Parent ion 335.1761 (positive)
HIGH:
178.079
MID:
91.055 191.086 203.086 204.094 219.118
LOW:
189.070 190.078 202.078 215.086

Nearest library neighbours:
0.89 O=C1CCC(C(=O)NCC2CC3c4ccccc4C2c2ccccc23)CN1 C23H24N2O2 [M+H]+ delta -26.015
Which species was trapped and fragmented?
[M+H]+
Neutral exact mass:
334.1681
Formula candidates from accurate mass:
C18H23FN2O3 (-1.3 ppm), C21H22N2O2 (+2.1 ppm), C15H24F2N2O4 (-4.8 ppm); 39 CHNOPSFCl formulas within 10 ppm
What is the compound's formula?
C21H22N2O2
Fragment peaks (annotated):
204.094 C16H12+; 191.086 C15H11+; 178.079 C14H10+
Does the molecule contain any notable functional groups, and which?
amide, benzene ring
Proper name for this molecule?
2-acetamido-N-({tetracyclo[6.6.2.0^{2,7}.0^{9,14}]hexadeca-2,4,6,9,11,13-hexaen-15-yl}methyl)acetamide
Structural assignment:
CC(=O)NCC(=O)NCC1CC2c3ccccc3C1c1ccccc12
MS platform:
Bruker timsTOF Pro 2
Collision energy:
60 eV
Collision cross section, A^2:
181.8
